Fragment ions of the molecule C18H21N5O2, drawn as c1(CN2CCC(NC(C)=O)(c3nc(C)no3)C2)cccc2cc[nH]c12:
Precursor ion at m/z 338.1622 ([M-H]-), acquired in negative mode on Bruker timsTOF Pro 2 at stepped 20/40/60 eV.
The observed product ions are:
123.0559 55
129.0580 79
130.0662 262
145.0767 26
157.0768 66
195.0925 33
212.1195 136
254.1303 660
282.1246 51
296.1523 65
338.1629 999
CCS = 180.3
